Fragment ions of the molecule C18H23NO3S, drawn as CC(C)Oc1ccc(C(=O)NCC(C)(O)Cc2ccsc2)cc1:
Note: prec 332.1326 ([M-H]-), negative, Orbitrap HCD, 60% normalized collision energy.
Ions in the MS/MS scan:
| m/z | rel. int. | ion |
|---|---|---|
| 108.0210 | 999 |  |
| 120.0209 | 979 | C7H4O2- |
| 57.9750 | 531 |  |
| 191.0577 | 448 | C10H9NO3- |
| 93.0339 | 434 | C6H5O- |
| 97.0163 | 333 |  |
| 92.0261 | 289 | C6H4O- |
